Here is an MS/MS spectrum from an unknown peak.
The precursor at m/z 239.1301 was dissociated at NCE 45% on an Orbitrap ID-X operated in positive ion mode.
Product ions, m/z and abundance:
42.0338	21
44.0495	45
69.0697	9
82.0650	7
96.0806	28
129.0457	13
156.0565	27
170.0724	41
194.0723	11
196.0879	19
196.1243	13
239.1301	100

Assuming [M+H]+, subtracting the adduct gives 239.1301 - 1.0073 = 238.1228 Da for the neutral.
Tolerance 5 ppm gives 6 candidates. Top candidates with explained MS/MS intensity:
C11H15FN4O -0.7 ppm, 100%
C11H23FS2 +1.3 ppm, 4%
C13H19ClN2 -3.6 ppm, 47%
C14H14N4 +4.1 ppm, 47%
Under C11H15FN4O, m/z 170.0724 reads as C7H9FN3O+; under C14H14N4 it has no valid formula.
Fragment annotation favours C11H15FN4O, with a -0.7 ppm error and RDBE of 6.
Observed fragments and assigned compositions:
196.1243 C10H15FN3+, loss of CHNO
196.0879 C9H11FN3O+, loss of C2H5N
170.0724 C7H9FN3O+, loss of C4H7N
156.0565 C6H7FN3O+, loss of C5H9N
96.0806 C6H10N+, loss of C5H6FN3O
44.0495 C2H6N+, loss of C9H10FN3O
42.0338 C2H4N+, loss of C9H12FN3O
Pretty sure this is Cc1nc(N2CC3CNCC3C2)[nH]c(=O)c1F - formula checks out as C11H15FN4O.
